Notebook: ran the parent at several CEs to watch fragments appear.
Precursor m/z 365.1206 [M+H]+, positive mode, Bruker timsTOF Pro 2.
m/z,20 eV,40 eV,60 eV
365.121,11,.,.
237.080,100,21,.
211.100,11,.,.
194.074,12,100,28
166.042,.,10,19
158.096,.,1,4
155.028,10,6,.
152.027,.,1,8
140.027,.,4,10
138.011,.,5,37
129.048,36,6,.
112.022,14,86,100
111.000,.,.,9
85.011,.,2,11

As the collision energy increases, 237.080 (C12H14ClN2O+) gives way to 112.022 (C5H6NS+) as the dominant ion.
{"fragments": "237.080 C12H14ClN2O+, 211.100 C11H16ClN2+, 194.074 C11H13ClN+, 166.042 C9H9ClN+, 140.027 C7H7ClN+, 138.011 C7H5ClN+, 129.048 C5H9N2S+, 112.022 C5H6NS+", "formula": "C17H21ClN4OS", "smiles": "Cc1cnc(CNC(=O)NC2CCCN(c3ccccc3Cl)C2)s1"}
